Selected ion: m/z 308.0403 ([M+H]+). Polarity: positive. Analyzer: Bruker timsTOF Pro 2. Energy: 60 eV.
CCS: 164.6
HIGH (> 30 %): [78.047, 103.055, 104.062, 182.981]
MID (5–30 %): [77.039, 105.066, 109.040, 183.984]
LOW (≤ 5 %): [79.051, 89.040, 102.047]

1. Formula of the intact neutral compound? C13H14BrN3O
2. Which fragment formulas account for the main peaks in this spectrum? 182.981 C8H8Br+, 104.062 C8H8+, 103.055 C8H7+
3. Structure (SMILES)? Cc1ccc(Br)cc1CNC(=O)c1cnn(C)c1
